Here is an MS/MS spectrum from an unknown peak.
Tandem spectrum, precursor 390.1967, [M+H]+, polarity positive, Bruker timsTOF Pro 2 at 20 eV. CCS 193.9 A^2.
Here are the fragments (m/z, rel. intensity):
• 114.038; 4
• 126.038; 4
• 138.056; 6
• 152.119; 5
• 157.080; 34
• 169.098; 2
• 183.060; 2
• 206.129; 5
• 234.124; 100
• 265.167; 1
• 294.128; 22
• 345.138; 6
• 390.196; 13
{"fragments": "345.138 C17H21N4O2S+; 294.128 C14H20N3O2S+; 234.124 C12H16N3O2+; 206.129 C11H16N3O+; 157.080 C7H13N2S+; 152.119 C8H14N3+; 138.056 C7H8NO2+; 126.038 C6H8NS+", "neutral_losses": "C2H7N (dimethylamine or ethylamine) to 345.138", "formula": "C19H27N5O2S", "groups": "amide, lactam, pyrazole, thiazole", "smiles": "n1(C)ncc(C2C(C(=O)N(C)CCc3ncc(C)s3)CC(=O)N2CC)c1C"}
